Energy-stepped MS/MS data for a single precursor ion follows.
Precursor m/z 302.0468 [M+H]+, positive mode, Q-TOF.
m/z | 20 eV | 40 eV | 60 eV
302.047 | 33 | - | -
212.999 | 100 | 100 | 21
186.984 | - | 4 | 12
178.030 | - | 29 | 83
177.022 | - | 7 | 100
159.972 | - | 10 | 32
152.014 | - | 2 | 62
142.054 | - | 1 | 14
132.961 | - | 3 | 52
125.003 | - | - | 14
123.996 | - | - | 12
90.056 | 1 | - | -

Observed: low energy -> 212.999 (C9H7Cl2N2+) base peak; high energy -> 177.022 (C9H6ClN2+) base peak.
Question: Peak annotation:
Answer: 212.999 C9H7Cl2N2+; 186.984 C7H5Cl2N2+; 177.022 C9H6ClN2+
Question: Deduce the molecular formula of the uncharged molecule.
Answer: C12H13Cl2N3O2
Question: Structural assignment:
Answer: COCC(=O)NC(C)c1nc2cc(Cl)c(Cl)cc2[nH]1
